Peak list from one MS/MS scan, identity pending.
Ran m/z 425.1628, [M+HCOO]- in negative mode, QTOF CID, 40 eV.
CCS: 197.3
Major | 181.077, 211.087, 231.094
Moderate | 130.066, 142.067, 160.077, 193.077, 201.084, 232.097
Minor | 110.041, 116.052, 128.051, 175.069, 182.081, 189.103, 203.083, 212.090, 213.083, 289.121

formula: C21H21FN4O2
smiles: CC(NC(=O)C1CCOC1c1cnn(-c2ccccc2F)c1)c1cccnc1
